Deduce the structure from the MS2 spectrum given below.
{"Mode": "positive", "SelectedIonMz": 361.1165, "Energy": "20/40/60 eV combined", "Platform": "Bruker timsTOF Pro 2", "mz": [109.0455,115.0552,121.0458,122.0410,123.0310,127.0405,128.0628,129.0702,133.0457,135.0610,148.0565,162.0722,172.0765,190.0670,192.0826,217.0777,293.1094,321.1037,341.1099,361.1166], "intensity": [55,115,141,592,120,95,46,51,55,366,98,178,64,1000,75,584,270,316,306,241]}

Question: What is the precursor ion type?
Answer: [M+H]+
Question: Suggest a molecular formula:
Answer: C19H15F3N2O2
Question: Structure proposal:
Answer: O=C(NCCc1coc(-c2ccc(F)cc2)n1)C(F)(F)c1ccccc1
